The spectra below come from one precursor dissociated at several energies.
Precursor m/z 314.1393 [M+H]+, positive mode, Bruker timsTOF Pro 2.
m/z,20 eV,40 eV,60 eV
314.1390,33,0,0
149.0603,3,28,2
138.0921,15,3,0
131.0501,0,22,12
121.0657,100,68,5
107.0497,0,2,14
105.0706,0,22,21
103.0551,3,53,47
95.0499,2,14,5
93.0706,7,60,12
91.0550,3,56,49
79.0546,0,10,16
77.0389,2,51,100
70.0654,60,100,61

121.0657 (C8H9O+) is most intense at low collision energy but is overtaken by 77.0389 (C6H5+) at high collision energy.
{"fragments": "149.0603 C9H9O2+, 138.0921 C8H12NO+, 131.0501 C9H7O+, 121.0657 C8H9O+, 107.0497 C7H7O+, 105.0706 C8H9+, 103.0551 C8H7+, 95.0499 C6H7O+", "formula": "C18H19NO4", "smiles": "O=C(O)c1ccc(CCC(=O)N2CCCC2c2ccco2)cc1"}
